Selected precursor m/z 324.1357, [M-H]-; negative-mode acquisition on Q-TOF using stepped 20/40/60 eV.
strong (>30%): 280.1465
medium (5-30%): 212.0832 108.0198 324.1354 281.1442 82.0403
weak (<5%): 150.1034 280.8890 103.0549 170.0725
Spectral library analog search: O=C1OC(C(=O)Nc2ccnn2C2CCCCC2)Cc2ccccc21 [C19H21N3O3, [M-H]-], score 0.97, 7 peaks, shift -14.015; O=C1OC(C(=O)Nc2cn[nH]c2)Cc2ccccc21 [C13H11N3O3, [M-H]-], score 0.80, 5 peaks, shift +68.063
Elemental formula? C18H19N3O3
Determine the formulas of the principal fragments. 280.1465 C17H18N3O-, 212.0832 C12H10N3O-, 108.0198 C4H2N3O-, 82.0403 C3H4N3-
Which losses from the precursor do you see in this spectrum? CO2 (carbon dioxide) to 280.1465
Propose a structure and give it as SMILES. O=C1OC(C(=O)Nc2ccnn2C2CCCC2)Cc2ccccc21
